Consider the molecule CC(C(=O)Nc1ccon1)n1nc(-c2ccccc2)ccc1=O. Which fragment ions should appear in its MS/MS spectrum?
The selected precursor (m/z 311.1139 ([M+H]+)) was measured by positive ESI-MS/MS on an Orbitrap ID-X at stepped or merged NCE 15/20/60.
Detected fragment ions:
W <5% at m/z 154.0647 184.0629 80.0127 96.0440 144.0804 172.0754.
M 5-30% at m/z 173.0707 171.0914 130.0647 158.0596.
S >30% at m/z 227.0814 199.0864.
